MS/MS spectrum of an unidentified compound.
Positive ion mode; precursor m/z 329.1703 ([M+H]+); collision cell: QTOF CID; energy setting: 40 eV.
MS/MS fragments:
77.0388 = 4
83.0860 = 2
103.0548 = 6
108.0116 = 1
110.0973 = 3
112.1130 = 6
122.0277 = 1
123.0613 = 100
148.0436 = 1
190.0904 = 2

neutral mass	328.1621
precursor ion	C16H26FN2O2S+
diagnostic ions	77.0388 = phenyl
formula	C16H25FN2O2S
rdbe	5
smiles	CCC1CN(S(C)(=O)=O)CCC1NCc1ccc(C)c(F)c1
